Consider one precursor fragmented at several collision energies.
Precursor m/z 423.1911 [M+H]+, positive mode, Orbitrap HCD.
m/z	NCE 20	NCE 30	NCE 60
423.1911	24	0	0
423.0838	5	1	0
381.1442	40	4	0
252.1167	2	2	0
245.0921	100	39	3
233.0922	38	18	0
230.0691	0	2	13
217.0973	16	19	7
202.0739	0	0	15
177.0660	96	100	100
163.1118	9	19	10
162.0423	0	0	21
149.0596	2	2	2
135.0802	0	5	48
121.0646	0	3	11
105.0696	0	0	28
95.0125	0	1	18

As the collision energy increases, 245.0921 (C13H13N2O3+) gives way to 177.0660 (C9H9N2O2+) as the dominant ion.
fragments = 381.1442 C21H21N2O5+, 245.0921 C13H13N2O3+, 233.0922 C12H13N2O3+, 230.0691 C12H10N2O3+, 217.0973 C12H13N2O2+, 202.0739 C11H10N2O2+, 177.0660 C9H9N2O2+, 163.1118 C11H15O+
formula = C24H26N2O5
smiles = COc1ccc(NC(=O)c2ccco2)cc1NC(=O)COc1cc(C)ccc1C(C)C
